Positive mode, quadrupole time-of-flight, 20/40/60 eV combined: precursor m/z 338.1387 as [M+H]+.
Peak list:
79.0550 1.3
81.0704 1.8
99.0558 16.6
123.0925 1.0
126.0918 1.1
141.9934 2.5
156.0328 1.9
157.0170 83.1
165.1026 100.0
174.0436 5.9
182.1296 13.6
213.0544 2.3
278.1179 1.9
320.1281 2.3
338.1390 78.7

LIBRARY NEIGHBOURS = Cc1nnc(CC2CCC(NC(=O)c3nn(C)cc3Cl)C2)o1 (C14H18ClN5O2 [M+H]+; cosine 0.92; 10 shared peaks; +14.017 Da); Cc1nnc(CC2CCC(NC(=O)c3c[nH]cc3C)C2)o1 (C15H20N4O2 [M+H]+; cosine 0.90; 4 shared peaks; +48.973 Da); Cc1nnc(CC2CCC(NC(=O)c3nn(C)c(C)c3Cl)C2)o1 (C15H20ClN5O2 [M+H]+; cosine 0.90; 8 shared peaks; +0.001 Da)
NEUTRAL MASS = 337.1306
FORMULA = C15H20ClN5O2
FRAGMENTS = 182.1296 C9H16N3O+, 174.0436 C6H9ClN3O+, 165.1026 C9H13N2O+, 157.0170 C6H6ClN2O+, 99.0558 C4H7N2O+
SMILES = CCc1n[nH]c(C(=O)NC2CCC(Cc3nnc(C)o3)C2)c1Cl
NAME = 4-chloro-3-ethyl-N-[(1S,3R)-3-[(5-methyl-1,3,4-oxadiazol-2-yl)methyl]cyclopentyl]-1H-pyrazole-5-carboxamide
